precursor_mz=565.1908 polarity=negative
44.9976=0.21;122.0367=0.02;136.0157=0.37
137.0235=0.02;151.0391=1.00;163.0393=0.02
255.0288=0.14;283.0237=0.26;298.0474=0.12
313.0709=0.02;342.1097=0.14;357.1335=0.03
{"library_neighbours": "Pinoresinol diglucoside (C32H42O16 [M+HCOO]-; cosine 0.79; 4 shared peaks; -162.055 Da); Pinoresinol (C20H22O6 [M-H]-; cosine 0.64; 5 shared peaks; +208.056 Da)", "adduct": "[M+HCOO]-", "candidate_formulas": "C16H34Cl2N8O7 (-0.3 ppm), C21H26F2N10O2S (-0.6 ppm), C16H32ClF6N6O2P (+1.7 ppm), C26H32O11 (-3.6 ppm), C14H31F2N10O5PS (+4.0 ppm); 215 CHNOPSFCl formulas within 5 ppm", "formula": "C26H32O11", "class": "Lignans, neolignans and related compounds > Lignan glycosides", "groups": "phenol, alcohol, methoxy, glycoside, benzene ring", "smiles": "C1(O)C(O)C(CO)OC(Oc2ccc(C3OCC4C(c5ccc(O)c(OC)c5)OCC34)cc2OC)C1O", "name": "Epipinoresinol-4'-O-|A-D-glucoside", "instrument": "Orbitrap ID-X", "collision_energy": "NCE 60"}
